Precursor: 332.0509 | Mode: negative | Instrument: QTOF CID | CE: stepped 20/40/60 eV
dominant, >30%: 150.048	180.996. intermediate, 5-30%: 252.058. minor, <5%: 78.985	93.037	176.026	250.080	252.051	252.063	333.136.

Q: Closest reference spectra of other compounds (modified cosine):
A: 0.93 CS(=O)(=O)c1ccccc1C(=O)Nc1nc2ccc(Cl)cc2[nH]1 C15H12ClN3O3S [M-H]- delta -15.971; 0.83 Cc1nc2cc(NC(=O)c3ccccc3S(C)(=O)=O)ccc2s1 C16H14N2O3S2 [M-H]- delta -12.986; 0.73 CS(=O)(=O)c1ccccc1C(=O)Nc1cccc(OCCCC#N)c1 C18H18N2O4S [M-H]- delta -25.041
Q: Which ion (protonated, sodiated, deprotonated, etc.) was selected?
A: [M-H]-
Q: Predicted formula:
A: C15H12FN3O3S
Q: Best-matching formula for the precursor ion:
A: C15H11FN3O3S-
Q: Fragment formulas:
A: 252.058 C14H7FN3O-; 180.996 C8H5O3S-; 150.048 C7H5FN3-
Q: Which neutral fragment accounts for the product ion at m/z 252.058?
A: CH4O2S
Q: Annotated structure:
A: CS(=O)(=O)c1ccccc1C(=O)Nc1nc2ccc(F)cc2[nH]1
